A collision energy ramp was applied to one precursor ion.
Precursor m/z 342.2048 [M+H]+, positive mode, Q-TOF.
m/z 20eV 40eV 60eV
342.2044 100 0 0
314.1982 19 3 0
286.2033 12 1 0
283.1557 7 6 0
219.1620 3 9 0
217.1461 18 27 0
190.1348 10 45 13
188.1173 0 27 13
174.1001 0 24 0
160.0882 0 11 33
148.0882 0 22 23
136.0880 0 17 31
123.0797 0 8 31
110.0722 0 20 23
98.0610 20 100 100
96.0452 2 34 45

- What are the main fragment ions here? 217.1461 C12H17N4+; 190.1348 C11H16N3+; 160.0882 C9H10N3+; 148.0882 C8H10N3+; 136.0880 C7H10N3+; 123.0797 C8H11O+; 110.0722 C5H8N3+
- Top-ranked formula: C17H23N7O
- Annotation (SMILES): Cc1c(C(=O)N2CC(c3nc(C4CC4)n[nH]3)C(C3CC3)C2)nnn1C
